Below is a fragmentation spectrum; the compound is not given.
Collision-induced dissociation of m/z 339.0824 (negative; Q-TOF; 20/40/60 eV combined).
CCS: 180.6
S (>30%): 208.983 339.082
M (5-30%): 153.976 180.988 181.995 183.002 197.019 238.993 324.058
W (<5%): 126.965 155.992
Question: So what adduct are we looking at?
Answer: [M-H]-
Question: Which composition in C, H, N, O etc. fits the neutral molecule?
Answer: C15H17FN2O4S
Question: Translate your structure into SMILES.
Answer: COc1cc(F)cc2sc(NC(=O)COCC3CCOC3)nc12
